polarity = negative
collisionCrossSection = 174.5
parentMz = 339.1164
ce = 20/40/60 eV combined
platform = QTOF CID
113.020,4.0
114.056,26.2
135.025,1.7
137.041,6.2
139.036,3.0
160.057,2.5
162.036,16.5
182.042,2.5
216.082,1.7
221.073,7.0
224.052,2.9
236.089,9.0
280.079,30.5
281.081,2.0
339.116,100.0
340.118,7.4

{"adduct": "[M-H]-", "neutral_mass": "340.1235", "precursor_ion": "C16H17F2N2O4-", "fragments": "280.079 C14H12F2NO3-, 162.036 C9H5FNO-, 114.056 C5H8NO2-", "formula": "C16H18F2N2O4", "rdbe": "8", "groups": "carboxylic acid; amide; benzene ring; pyrrolidine; aryl fluoride", "smiles": "C(CC(=O)N1CCC(C(=O)O)C1)(NC(C)=O)c1ccc(F)cc1F"}
